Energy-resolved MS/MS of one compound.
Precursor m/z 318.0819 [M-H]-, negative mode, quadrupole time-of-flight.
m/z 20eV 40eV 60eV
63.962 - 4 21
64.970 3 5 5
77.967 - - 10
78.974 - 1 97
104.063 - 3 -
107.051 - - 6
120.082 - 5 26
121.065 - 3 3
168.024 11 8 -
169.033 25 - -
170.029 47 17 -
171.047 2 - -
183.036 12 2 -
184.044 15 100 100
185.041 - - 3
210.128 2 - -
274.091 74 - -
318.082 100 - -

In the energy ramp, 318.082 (C16H16NO4S-) starts as the base peak and 184.044 (C8H10NO2S-) ends as it.
Formula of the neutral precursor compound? C16H17NO4S. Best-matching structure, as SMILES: Cc1ccc(C)c(S(=O)(=O)NCc2ccc(C(=O)O)cc2)c1.
